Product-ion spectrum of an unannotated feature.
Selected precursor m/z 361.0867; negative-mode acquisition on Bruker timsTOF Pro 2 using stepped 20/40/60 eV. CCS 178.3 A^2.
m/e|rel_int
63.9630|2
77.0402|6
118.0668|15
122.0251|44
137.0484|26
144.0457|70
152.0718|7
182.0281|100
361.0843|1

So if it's [M-H]-, the molecule itself is 361.0867 + 1.0073 = 362.0940 Da.
Accurate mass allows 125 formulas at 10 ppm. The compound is C17H18N2O5S (+0.9 ppm, 10 rings plus double bonds).
Major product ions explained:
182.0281 C8H8NO2S-, loss of C9H9NO3
152.0718 C8H10NO2-, loss of C9H7NO3S
144.0457 C9H6NO-, loss of C8H11NO4S
137.0484 C7H7NO2-, loss of C10H10NO3S
118.0668 C8H8N-, loss of C9H9NO5S
77.0402 C6H5-, loss of C11H12N2O5S
The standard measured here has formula C17H18N2O5S and structure COc1ccc(NC(=O)NC2CS(=O)(=O)c3ccccc32)cc1OC.
